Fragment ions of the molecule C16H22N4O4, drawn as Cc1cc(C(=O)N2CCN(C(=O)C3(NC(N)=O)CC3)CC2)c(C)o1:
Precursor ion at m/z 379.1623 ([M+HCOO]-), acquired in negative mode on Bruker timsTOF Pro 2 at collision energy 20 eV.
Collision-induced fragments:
- Moderate (5-30%): 207.1139 [C11H15N2O2-]	379.1625
- Major (>30%): 125.0354 [C5H5N2O2-]	333.1560 [C16H21N4O4-]
